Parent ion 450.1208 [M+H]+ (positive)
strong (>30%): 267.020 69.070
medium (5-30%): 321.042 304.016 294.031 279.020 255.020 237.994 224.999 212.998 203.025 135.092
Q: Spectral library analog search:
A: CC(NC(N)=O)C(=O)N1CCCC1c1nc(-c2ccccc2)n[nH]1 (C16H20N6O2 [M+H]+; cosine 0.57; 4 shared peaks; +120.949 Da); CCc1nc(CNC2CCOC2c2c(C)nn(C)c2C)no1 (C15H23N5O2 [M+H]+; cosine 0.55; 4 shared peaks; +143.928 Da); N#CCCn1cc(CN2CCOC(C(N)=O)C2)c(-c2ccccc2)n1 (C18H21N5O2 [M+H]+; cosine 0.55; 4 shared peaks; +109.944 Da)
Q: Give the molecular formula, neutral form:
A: C19H21Cl2N7O2
Q: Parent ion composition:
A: C19H22Cl2N7O2+
Q: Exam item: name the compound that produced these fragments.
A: JAK/HDAC-IN-1
Q: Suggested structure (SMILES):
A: c1cc(Cl)ccc1Nc1nc(Nc2cnn(CCCCCC(=O)NO)c2)ncc1Cl
Q: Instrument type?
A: Orbitrap ID-X
Q: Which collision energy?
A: NCE 60%
